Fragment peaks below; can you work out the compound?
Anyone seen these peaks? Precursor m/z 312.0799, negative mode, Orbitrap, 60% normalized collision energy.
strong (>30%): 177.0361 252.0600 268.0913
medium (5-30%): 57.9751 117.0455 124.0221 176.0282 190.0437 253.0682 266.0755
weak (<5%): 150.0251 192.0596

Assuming [M-H]-, what neutral mass results? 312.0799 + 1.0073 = 313.0872 Da.
How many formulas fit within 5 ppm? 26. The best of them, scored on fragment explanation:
C14H17FNO4P -2.4 ppm, 86%
C8H16F5N3O2S -3.7 ppm, 88%
C16H15N3O2S -4.2 ppm, 100%
C10H14F3N3O5 -4.4 ppm, 89%
Result: C16H15N3O2S explains the most MS/MS signal at -4.2 ppm, RDBE 11.
Fragments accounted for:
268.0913 C15H14N3S-, loss of carbon dioxide (CO2)
266.0755 C15H12N3S-, loss of formic acid (or H2O + CO) (CH2O2)
252.0600 C14H10N3S-, loss of C2H4O2
192.0596 C9H10N3S-, loss of C7H4O2
190.0437 C9H8N3S-, loss of C7H6O2
176.0282 C8H6N3S-, loss of C8H8O2
Putative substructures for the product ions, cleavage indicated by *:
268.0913 *c1ccc(Nc2nc(C)nc3sc(C)c(C)c23)cc1
266.0755 *c1ccc(Nc2nc(C)nc3sc(C)c(C)c23)cc1
192.0596 *Nc1nc(C)nc2sc(C)c(C)c12
190.0437 *Nc1nc(C)nc2sc(C)c(C)c12
The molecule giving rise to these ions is Cc1nc(Nc2ccc(C(=O)O)cc2)c2c(C)c(C)sc2n1 (C16H15N3O2S).
